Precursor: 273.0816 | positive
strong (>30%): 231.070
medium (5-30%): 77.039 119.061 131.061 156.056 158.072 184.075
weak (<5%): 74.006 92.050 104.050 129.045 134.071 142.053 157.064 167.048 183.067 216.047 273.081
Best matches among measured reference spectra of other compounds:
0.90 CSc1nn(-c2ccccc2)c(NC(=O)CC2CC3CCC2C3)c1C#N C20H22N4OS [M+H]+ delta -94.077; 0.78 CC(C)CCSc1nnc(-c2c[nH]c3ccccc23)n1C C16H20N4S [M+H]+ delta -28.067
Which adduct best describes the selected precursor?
[M+H]+
Monoisotopic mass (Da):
272.0732
Formula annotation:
C13H12N4OS
What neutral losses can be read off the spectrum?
C2H2O (ketene) to 231.070
SMILES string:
CSc1nn(-c2ccccc2)c(NC(C)=O)c1C#N
Instrument:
Bruker timsTOF Pro 2
Energy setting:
20/40/60 eV combined
